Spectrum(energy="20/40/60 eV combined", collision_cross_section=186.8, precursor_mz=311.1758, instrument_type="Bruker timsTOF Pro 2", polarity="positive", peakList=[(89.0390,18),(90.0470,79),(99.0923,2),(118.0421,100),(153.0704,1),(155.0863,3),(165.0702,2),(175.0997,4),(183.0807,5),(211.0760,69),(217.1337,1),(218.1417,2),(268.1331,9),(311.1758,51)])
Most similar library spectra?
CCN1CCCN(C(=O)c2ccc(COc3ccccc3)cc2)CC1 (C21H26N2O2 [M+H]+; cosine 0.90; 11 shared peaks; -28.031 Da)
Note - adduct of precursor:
[M+H]+
Which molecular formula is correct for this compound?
C19H22N2O2
What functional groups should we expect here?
amide; secondary amine; benzene ring
Propose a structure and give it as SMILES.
O=C(c1ccc(COc2ccccc2)cc1)N1CCCNCC1
Known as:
1-[4-(phenoxymethyl)benzoyl]-1,4-diazepane
